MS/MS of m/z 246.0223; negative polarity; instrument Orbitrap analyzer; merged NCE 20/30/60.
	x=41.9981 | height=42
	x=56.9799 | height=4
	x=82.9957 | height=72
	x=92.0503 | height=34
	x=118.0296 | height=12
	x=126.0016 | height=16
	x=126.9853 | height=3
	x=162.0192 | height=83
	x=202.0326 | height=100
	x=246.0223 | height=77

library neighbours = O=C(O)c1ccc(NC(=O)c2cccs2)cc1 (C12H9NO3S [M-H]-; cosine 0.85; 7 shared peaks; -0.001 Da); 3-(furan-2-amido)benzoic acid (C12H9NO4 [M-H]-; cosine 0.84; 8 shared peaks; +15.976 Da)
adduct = [M-H]-
formula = C12H9NO3S
smiles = N(C(=O)c1cccs1)c1cccc(C(=O)O)c1
